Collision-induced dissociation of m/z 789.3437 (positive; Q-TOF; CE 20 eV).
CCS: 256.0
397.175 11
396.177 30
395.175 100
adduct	[2M+H]+
formula	C18H26N4O4S
precursor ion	C36H53N8O8S2+
